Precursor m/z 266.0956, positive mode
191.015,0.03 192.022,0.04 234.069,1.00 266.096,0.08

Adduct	[M+H]+
Candidate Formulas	C12H15N3O2S (-0.7 ppm), C10H9F2N7 (-1.6 ppm), C12H12F5N (-2.5 ppm), C9H13F2N3O4 (+3.4 ppm), C7H15F4N3OS (+4.3 ppm); 11 CHNOPSFCl formulas within 5 ppm
Formula	C12H15N3O2S
Fragments	234.069 C11H12N3OS+, 192.022 C8H6N3OS+
Class	Organoheterocyclic compounds > Benzimidazoles > 2-benzimidazolylcarbamic acid esters
Smiles	CCCSc1ccc2nc(NC(=O)OC)[nH]c2c1
Name	albendazole
Instrument	Orbitrap ID-X
Collision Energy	NCE 30%
